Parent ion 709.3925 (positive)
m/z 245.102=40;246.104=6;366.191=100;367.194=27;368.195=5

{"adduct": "[2M+Na]+", "formula": "C18H25N5O2", "precursor_ion": "C36H50N10NaO4+", "rdbe": "9", "smiles": "CN(Cc1ccccc1)C(=O)NCCCn1nc2n(c1=O)CCCC2", "instrument": "Bruker timsTOF Pro 2", "collision_energy": "60 eV", "ccs": "263.9"}
